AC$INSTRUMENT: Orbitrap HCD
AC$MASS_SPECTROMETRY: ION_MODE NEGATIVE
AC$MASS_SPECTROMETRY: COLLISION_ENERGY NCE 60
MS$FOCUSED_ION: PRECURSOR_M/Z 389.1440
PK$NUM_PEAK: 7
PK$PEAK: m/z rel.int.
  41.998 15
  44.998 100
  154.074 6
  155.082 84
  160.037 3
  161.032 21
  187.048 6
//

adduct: [M+HCOO]-
formula: C15H19F3N4O2
fragments: 41.998 CNO-
groups: lactam; urea; pyridine; piperazine; trifluoromethyl
smiles: C(=O)(NCC(C)C)N1CCN(c2ccnc(C(F)(F)F)c2)C(=O)C1
